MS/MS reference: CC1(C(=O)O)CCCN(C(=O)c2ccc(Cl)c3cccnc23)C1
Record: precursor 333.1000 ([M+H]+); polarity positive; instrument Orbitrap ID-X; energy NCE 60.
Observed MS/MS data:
**ABUNDANT** 162.0103 [C9H5ClN+] / 190.0053 [C10H5ClNO+]
**LESS ABUNDANT** 180.0210 / 208.0160
**LOW ABUNDANCE** 98.0963 [C6H12N+] / 127.0415 [C9H5N+]
